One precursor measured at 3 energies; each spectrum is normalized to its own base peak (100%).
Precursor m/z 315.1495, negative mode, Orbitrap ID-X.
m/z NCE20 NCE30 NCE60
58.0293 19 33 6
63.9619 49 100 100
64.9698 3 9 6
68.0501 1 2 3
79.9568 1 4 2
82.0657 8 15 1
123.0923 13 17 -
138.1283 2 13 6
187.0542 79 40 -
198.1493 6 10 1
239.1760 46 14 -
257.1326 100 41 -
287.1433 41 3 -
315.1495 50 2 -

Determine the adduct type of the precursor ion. [M-H]-. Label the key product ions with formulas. 138.1283 C9H16N-; 82.0657 C5H8N-; 63.9619 O2S-. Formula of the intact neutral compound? C13H24N4O3S. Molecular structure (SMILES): CCC(CC)C1CC(NS(=O)(=O)c2cn(C)nn2)CCO1.
